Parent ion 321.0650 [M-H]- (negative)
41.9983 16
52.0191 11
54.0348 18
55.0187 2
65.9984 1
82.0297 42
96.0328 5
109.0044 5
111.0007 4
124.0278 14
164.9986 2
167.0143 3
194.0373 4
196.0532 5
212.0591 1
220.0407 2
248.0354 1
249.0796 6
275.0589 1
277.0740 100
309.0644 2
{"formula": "C15H15ClN2O4", "fragments": "277.0740 C14H14ClN2O2-; 249.0796 C13H14ClN2O-; 124.0278 C5H4N2O2-; 96.0328 C4H4N2O-; 82.0297 C4H4NO-; 54.0348 C3H4N-; 52.0191 C3H2N-; 41.9983 CNO-", "smiles": "CCC(NC(=O)c1ncoc1C)(C(=O)O)c1ccc(Cl)cc1", "instrument": "Orbitrap ID-X, MSn scans merged into one pseudo-MS2", "collision_energy": "NCE 15/20/40/60 merged"}
